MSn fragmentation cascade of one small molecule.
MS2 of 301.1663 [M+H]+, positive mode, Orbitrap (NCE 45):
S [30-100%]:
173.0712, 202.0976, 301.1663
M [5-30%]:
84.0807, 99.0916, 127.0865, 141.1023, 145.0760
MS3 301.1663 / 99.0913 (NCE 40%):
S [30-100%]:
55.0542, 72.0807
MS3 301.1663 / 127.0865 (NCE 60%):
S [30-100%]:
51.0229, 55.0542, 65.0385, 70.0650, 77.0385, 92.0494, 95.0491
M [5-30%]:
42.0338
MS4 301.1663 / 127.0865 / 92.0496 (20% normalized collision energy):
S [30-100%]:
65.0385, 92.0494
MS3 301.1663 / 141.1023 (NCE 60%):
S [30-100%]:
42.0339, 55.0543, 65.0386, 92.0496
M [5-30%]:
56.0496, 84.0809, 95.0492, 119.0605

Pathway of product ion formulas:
C16H21N4O2+, minus C11H10N2O2 gives C5H11N2+
C16H21N4O2+, minus C10H10N2O gives C6H11N2O+, minus H5NO gives C6H6N+
C16H21N4O2+, minus C9H8N2O gives C7H13N2O+
formula: C16H20N4O2
smiles: Cc1nc2ccccc2n1CC(=O)N1CC(=O)NCC1(C)C
